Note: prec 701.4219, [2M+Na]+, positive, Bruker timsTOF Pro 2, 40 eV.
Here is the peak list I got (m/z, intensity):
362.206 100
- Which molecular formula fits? C17H29N3O4
